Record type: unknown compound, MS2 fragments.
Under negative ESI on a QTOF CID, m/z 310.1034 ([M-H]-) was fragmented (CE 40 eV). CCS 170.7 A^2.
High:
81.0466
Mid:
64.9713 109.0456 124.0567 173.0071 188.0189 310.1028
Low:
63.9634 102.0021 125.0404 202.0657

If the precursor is [M-H]-, then M = 310.1034 + 1.0073 = 311.1107 Da.
39 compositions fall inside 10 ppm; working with C14H18FN3O2S (+1.0 ppm; RDBE 7).
Peak-by-peak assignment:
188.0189 C7H7FNO2S-, loss of C7H10N2
109.0456 C7H6F-, loss of C7H11N3O2S
64.9713 HO2S-, loss of C14H16FN3
Assign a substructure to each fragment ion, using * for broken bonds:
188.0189 *NS(=O)(=O)c1cc(F)ccc1C
109.0456 *c1cc(F)ccc1C
Verdict: Cc1ccc(F)cc1S(=O)(=O)NCCCn1ccnc1C (formula C14H18FN3O2S).
